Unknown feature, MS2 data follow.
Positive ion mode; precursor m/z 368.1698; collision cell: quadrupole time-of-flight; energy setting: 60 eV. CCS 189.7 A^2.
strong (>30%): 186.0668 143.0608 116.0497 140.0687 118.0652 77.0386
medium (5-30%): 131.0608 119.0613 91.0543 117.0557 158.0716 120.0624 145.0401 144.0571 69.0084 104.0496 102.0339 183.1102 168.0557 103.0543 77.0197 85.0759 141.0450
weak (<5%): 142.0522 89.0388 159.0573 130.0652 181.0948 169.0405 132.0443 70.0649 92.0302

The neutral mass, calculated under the [M+H]+ assumption, is 368.1698 - 1.0073 = 367.1625 Da.
58 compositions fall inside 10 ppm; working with C17H20F3N5O (+1.4 ppm; RDBE 9).
My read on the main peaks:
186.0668 C10H8N3O+, loss of C7H13F3N2
158.0716 C9H8N3+, loss of C8H13F3N2O
143.0608 C9H7N2+, loss of C8H14F3N3O
140.0687 C5H9F3N+, loss of C12H12N4O
77.0386 C6H5+, loss of C11H16F3N5O; phenyl
Q: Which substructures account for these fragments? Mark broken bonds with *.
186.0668 *C(=O)Nc1ccn(-c2ccccc2)n1
158.0716 *Nc1ccn(-c2ccccc2)n1
143.0608 *c1ccn(-c2ccccc2)n1
77.0386 *c1ccccc1
The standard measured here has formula C17H20F3N5O and structure CC(N1CCN(C(=O)Nc2ccn(-c3ccccc3)n2)CC1)C(F)(F)F.
